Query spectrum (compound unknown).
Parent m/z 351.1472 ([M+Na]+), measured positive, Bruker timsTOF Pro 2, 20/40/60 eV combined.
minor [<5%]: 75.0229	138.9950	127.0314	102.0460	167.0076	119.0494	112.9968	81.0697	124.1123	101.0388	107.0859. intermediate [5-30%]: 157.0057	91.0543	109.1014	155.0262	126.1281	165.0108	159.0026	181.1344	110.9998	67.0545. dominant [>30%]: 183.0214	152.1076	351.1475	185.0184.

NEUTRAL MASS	328.1569
PRECURSOR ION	C14H24N4NaO3S+
FRAGMENTS	183.0214 C7H7N2O2S+; 155.0262 C6H7N2OS+; 152.1076 C9H14NO+; 126.1281 C8H16N+; 110.9998 C2H4N2NaS+; 109.1014 C8H13+; 91.0543 C7H7+; 67.0545 C5H7+
FORMULA	C14H24N4O3S
RDBE	5
SMILES	C(O)(CN1CCN(S(=O)(=O)c2cnn(CC)c2)CC1)C1CC1
NAME	1-cyclopropyl-2-{4-[(1-ethyl-1H-pyrazol-4-yl)sulfonyl]piperazin-1-yl}ethan-1-ol
